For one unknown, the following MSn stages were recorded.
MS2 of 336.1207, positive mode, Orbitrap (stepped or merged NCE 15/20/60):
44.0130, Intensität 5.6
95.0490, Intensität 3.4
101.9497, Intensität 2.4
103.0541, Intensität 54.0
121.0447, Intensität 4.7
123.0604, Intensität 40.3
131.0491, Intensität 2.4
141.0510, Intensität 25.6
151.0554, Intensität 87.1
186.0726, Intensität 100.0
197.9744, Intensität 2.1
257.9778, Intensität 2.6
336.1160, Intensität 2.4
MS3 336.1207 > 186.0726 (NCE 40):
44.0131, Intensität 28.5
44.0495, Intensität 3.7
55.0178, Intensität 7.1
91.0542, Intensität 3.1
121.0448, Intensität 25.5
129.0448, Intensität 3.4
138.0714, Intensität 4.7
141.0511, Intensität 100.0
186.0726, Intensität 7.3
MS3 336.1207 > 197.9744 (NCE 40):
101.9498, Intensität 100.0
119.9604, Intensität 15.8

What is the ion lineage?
C18H17F3NO2+ -(C9H7FO)-> C9H10F2NO+
1. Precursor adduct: [M+H]+
2. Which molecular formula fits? C18H16F3NO2
3. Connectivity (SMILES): CC(C(=O)NC1CCOc2c(F)cccc21)c1c(F)cccc1F
